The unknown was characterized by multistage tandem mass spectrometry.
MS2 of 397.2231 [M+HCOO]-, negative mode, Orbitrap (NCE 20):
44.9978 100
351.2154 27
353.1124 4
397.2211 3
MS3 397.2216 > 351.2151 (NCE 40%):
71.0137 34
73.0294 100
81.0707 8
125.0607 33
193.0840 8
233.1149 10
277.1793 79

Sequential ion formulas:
C21H33O7- -(CH2O2)-> C20H31O5-
1. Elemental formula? C20H32O5
2. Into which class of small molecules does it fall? Sesquiterpenoids
3. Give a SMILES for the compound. CC(=O)C=CC1C(C)(O)C(O)C(OC(C)=O)C2C(C)(C)CCCC21C
4. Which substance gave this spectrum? Sterebin B
5. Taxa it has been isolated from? Stevia rebaudiana
